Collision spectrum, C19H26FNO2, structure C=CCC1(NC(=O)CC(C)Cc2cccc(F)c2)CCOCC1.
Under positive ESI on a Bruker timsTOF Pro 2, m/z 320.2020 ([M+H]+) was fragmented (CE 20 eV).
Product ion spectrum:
196.1138  100 C11H15FNO+
179.0873  76 C11H12FO+
320.2027  10 C19H27FNO2+
81.0706  6 C6H9+
125.0965  5 C8H13O+
142.1230  5 C8H16NO+
109.0454  4 C7H6F+
161.0766  4 C11H10F+
79.0551  3
151.0924  2 C10H12F+
107.0860  2 C8H11+
